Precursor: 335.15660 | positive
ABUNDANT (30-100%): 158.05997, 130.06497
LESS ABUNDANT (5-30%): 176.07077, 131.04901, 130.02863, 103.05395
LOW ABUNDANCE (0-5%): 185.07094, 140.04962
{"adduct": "[M+H]+", "formula": "C18H20F2N2O2", "smiles": "C(F)(F)C1CCC(NC(=O)c2[nH]c(=O)c3ccccc3c2C)CC1", "instrument": "Orbitrap ID-X", "collision_energy": "NCE 60%"}
